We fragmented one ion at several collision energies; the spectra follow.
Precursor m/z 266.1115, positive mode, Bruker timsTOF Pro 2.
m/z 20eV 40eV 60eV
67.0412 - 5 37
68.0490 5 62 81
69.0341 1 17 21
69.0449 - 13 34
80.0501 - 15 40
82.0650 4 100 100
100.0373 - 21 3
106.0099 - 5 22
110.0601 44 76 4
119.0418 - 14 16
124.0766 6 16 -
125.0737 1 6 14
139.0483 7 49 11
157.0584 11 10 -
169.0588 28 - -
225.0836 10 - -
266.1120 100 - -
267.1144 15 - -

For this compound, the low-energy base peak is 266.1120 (C10H15F3N3O2+) and the high-energy base peak is 82.0650 (C5H8N+).
{"adduct": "[M+H]+", "fragments": "169.0588 C5H8F3N2O+, 157.0584 C4H8F3N2O+, 139.0483 C4H6F3N2+, 119.0418 C4H5F2N2+, 110.0601 C6H8NO+, 106.0099 C3H2F2NO+, 100.0373 C2H5F3N+, 82.0650 C5H8N+", "formula": "C10H14F3N3O2", "smiles": "Cc1noc(C)c1CN(C)C(=O)NCC(F)(F)F"}
